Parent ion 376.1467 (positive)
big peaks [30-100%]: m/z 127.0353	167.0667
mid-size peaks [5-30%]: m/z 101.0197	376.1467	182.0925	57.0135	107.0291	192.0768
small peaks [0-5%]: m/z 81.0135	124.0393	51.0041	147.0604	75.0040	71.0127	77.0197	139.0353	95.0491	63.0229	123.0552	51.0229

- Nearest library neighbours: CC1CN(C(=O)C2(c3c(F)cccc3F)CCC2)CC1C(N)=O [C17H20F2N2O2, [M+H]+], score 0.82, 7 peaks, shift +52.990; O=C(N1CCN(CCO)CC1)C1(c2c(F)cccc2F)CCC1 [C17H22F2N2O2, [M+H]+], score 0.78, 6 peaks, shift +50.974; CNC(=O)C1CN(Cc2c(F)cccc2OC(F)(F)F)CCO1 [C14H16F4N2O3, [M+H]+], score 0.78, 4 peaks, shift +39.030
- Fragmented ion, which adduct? [M+H]+
- State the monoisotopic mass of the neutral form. 375.1394
- Formula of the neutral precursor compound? C19H19F2N3O3
- Exercise: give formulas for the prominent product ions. 182.0925 C8H12N3O2+; 167.0667 C10H9F2+; 127.0353 C7H5F2+
- Ring/double-bond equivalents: 11
- Connectivity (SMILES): O=C(NCc1nc2c(c(=O)[nH]1)COCC2)C1(c2c(F)cccc2F)CCC1
- Instrument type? Orbitrap ID-X, MSn scans merged into one pseudo-MS2
- CE: merged NCE 20/30/40/60
